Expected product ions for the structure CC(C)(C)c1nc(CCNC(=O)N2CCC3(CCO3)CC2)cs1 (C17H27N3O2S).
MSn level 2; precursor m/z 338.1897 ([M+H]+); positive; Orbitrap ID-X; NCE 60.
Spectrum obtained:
42.034 (9) C2H4N+ | 56.049 (4) C3H6N+ | 81.070 (5) C6H9+ | 85.010 (7) | 91.054 (6) C7H7+
93.070 (5) C7H9+ | 112.021 (33) C5H6NS+ | 153.061 (31) C8H11NS+ | 168.084 (100) C9H14NS+ | 196.066 (4) C9H12N2OS+
211.090 (51) C10H15N2OS+
